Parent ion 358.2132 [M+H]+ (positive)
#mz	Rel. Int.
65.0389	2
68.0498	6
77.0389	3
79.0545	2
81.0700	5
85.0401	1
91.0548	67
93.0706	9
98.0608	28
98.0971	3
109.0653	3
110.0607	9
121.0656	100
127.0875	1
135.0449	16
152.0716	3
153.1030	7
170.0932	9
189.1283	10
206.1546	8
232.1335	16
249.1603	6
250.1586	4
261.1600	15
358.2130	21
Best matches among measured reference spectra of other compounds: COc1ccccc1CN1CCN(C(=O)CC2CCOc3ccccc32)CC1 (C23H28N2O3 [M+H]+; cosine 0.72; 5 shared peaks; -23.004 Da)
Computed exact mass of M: 357.2052
Candidate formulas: C20H27N3O3 (+1.9 ppm), C10H25F2N9O3 (+3.0 ppm), C10H28FN9O2S (-3.2 ppm), C17H31ClF3NO (+3.6 ppm); 41 CHNOPSFCl formulas within 10 ppm
Molecular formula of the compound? C20H27N3O3
Output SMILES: COc1ccccc1C1(CNC(=O)NCc2c(C)noc2C)CCCC1
MS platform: Bruker timsTOF Pro 2
Collision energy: 20/40/60 eV combined
CCS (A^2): 178.3
